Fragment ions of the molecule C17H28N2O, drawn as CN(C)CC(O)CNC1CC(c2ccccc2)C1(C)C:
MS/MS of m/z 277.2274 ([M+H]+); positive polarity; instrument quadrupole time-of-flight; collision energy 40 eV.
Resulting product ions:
large (30-100%)	117.0706
medium (5-30%)	91.0551 102.0924 115.0552 129.0707 131.0862
small (0-5%)	130.0781 159.1180
Ion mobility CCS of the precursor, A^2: 170.5
